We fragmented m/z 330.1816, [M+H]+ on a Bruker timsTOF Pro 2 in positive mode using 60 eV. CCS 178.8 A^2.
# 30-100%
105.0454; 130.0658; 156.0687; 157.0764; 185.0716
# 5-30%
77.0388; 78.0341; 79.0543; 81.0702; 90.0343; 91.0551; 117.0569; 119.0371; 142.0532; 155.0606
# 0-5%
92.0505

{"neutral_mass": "329.1739", "precursor_ion": "C18H24N3O3+", "fragments": "185.0716 C11H9N2O+, 157.0764 C10H9N2+, 156.0687 C10H8N2+", "formula": "C18H23N3O3", "rdbe": "9", "groups": "amide, alcohol, pyridine, imidazole", "smiles": "O=C(NC1(CCO)CCOCC1)c1nc(C2CC2)n2ccccc12"}
